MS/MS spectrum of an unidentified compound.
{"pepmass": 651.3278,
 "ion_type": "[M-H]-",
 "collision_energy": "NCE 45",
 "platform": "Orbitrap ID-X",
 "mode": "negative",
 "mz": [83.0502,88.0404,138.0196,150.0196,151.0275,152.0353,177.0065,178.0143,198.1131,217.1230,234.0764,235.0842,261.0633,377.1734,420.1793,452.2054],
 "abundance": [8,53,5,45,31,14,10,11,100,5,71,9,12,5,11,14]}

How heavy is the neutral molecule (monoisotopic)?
652.3360
Which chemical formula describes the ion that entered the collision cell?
C36H47N2O9-
Annotated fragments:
452.2054 C26H30NO6-, 198.1131 C10H16NO3-, 88.0404 C3H6NO2-, 83.0502 C5H7O-
The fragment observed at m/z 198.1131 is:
C10H16NO3-
Loss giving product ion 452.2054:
C10H17NO3
What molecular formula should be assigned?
C36H48N2O9
How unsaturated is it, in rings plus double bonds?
14
Compound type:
Organic acids and derivatives / Carboxylic acids and derivatives
Which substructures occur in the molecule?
ester; amide; lactam; ketone; alcohol; methoxy
Structure, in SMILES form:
COC1C=CC=CC=CCC(OC(=O)C(C)NC(=O)C2CCCCC2)C(C)C(O)C(C)=CCCC2=C(O)C(=O)C=C(NC(=O)C1)C2=O
Which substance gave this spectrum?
Hydroxymycotrienin A
